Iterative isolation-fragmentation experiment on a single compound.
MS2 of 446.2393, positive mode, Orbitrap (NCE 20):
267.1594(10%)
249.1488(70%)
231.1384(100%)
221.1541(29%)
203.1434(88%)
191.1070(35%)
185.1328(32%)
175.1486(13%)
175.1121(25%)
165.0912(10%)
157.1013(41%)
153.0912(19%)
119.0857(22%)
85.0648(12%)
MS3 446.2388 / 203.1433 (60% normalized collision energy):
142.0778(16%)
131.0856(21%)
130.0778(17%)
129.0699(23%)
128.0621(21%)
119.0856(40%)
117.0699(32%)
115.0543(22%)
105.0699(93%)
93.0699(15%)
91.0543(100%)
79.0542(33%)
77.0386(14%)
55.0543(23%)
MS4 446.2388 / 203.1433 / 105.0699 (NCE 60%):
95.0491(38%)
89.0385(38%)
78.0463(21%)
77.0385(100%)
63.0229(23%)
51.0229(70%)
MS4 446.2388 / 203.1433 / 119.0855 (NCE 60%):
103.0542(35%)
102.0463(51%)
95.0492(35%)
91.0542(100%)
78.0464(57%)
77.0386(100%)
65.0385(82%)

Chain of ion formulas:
C21H36NO9+, minus C7H17NO8 gives C14H19O+, minus C6H10O gives C8H9+
C21H36NO9+, minus C7H17NO8 gives C14H19O+, minus C5H8O gives C9H11+
- What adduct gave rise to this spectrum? [M+NH4]+
- What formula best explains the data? C21H32O9
- Write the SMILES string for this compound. C=CC1(C)CC(O)C2C(C)C(=O)OC2C1C(C)=COC1OC(CO)C(O)C(O)C1O
